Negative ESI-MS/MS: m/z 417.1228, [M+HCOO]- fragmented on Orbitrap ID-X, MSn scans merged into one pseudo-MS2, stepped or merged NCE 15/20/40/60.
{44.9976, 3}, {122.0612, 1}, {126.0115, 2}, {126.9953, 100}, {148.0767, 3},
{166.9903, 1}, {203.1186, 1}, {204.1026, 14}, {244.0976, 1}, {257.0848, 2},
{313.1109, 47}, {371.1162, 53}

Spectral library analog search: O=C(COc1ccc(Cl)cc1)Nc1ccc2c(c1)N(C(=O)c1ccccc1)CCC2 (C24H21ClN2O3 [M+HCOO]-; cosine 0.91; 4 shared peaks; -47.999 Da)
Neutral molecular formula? C20H21ClN2O3
Annotated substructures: amide; lactam; benzene ring; aryl chloride
Which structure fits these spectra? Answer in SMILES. Cc1ccc(NC(=O)COc2ccc(Cl)cc2)cc1N1CCCCC1=O
Known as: 2-(4-chlorophenoxy)-N-[4-methyl-3-(2-oxopiperidin-1-yl)phenyl]acetamide
